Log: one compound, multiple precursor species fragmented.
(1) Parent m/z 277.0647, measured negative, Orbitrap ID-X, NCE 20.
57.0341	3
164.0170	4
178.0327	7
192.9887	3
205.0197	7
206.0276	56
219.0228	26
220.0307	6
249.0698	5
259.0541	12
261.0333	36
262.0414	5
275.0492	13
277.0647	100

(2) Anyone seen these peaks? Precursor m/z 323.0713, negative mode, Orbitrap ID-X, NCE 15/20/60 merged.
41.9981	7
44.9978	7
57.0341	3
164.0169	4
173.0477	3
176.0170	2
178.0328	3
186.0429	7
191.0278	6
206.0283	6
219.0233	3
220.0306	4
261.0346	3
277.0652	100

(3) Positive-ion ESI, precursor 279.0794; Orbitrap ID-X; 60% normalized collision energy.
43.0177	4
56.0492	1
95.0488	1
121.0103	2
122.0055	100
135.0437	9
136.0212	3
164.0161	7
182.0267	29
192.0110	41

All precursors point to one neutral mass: 278.0720 from 277.0647 as [M-H]-, 278.0731 from 323.0713 as [M+HCOO]-, 278.0721 from 279.0794 as [M+H]+.
Q: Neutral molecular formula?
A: C13H14N2O3S
Q: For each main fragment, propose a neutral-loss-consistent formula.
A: from the [M+H]+ precursor, 192.0110 C9H6NO2S+, 164.0161 C8H6NOS+, 136.0212 C7H6NS+, 122.0055 C6H4NS+, 43.0177 C2H3O+
Q: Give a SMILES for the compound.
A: CC1(O)CN(C(=O)c2ccc3c(c2)NC(=O)CS3)C1
